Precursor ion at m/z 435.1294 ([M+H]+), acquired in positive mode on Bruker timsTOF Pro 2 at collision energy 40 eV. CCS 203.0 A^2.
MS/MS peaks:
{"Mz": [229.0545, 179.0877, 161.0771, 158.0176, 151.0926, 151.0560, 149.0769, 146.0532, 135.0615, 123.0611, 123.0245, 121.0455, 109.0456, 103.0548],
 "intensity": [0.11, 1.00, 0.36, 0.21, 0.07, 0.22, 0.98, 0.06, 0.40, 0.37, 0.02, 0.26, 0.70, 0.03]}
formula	C22H21ClF2N2O3
name	N-[1-(4-chloro-3-fluorophenyl)-2-oxopyrrolidin-3-yl]-4-(4-fluorophenyl)oxane-4-carboxamide
smiles	O=C1C(NC(=O)C2(c3ccc(F)cc3)CCOCC2)CCN1c1ccc(Cl)c(F)c1
